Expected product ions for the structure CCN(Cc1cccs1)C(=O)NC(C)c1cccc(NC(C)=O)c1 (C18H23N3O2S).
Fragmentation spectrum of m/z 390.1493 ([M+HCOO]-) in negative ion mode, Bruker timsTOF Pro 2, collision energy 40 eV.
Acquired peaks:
82.9961:19%
118.0668:6%
133.0763:4%
134.0614:16%
140.0539:64%
153.0123:12%
160.0769:100%
161.0740:24%
182.0519:20%
203.0831:59%
344.1429:9%
CCS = 193.2
